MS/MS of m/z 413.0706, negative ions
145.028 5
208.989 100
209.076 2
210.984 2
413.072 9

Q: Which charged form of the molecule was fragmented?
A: [M-H]-
Q: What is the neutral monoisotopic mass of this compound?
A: 414.0774
Q: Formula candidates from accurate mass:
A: C17H14F4N4O2S (+1.2 ppm), C19H16Cl2N6O (+3.9 ppm), C20H13F3N4OS (+4.0 ppm); 272 CHNOPSFCl formulas within 10 ppm
Q: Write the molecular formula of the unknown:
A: C17H14F4N4O2S
Q: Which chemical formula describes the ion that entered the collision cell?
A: C17H13F4N4O2S-
Q: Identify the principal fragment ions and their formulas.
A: 208.989 C7H4F3O2S-
Q: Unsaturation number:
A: 11
Q: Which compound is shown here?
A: N-{1-[(2-fluorophenyl)methyl]-5-methyl-1H-1,2,3-triazol-4-yl}-3-(trifluoromethyl)benzene-1-sulfonamide
Q: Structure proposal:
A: c1cc(C(F)(F)F)cc(S(=O)(=O)Nc2nnn(Cc3ccccc3F)c2C)c1
Q: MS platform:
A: Bruker timsTOF Pro 2
Q: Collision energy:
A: 20 eV
Q: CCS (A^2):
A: 188.8
